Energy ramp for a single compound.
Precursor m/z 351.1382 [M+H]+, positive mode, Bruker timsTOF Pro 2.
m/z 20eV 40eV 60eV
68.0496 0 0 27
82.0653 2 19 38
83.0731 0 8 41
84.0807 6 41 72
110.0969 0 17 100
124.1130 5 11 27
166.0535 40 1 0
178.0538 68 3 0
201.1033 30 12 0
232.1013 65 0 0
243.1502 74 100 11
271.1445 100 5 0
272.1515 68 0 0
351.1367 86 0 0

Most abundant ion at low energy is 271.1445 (C16H19N2O2+); at high energy it is 110.0969 (C7H12N+).
{"fragments": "272.1515 C16H20N2O2+; 271.1445 C16H19N2O2+; 243.1502 C15H19N2O+; 232.1013 C10H18NO3S+; 201.1033 C12H13N2O+; 178.0538 C6H12NO3S+; 166.0535 C5H12NO3S+; 124.1130 C8H14N+", "formula": "C17H22N2O4S", "smiles": "CC(C)(C(=O)N1CCC(Oc2ccc(C#N)cc2)CC1)S(C)(=O)=O", "name": "4-{[1-(2-methanesulfonyl-2-methylpropanoyl)piperidin-4-yl]oxy}benzonitrile"}
